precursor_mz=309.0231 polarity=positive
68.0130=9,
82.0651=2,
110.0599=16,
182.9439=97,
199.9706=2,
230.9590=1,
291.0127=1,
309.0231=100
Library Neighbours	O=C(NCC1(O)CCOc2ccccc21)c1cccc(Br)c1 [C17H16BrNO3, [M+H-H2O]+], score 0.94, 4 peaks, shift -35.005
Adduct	[M+H]+
Formula	C13H13BrN2O2
Precursor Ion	C13H14BrN2O2+
Fragments	182.9439 C7H4BrO+, 110.0599 C6H8NO+, 68.0130 C3H2NO+
Smiles	O=C1C=C(NNC(=O)c2ccccc2Br)CCC1
Instrument	Orbitrap ID-X
Collision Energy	20% (normalized)
